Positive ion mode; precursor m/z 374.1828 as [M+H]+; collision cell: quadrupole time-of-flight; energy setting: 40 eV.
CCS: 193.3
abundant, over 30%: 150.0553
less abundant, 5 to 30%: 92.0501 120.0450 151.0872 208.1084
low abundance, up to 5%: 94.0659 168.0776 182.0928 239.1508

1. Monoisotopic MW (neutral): 373.1750
2. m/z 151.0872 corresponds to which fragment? C8H11N2O+
3. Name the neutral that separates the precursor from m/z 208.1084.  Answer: C8H10N2O2
4. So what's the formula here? C18H23N5O4
5. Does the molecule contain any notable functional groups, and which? amide, methoxy, pyridine, pyrrolidine, pyrimidine
6. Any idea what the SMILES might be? COc1nc(C)ccc1C(=O)NC1CCN(c2cc(=O)n(C)c(=O)n2C)C1
